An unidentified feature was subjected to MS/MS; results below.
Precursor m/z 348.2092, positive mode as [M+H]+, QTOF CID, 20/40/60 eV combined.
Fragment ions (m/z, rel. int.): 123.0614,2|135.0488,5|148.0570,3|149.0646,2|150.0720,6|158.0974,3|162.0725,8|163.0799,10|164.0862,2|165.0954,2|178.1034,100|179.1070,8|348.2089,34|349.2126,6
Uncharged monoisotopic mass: 347.2009. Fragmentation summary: 178.1034 C11H13FN+; 163.0799 C10H10FN+; 162.0725 C10H9FN+. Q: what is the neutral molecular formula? C19H26FN3O2. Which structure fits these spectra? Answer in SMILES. CC(=O)N1CCC(NC(=O)CN2CCCc3c(C)ccc(F)c32)CC1. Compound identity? N-(1-acetylpiperidin-4-yl)-2-(8-fluoro-5-methyl-1,2,3,4-tetrahydroquinolin-1-yl)acetamide.
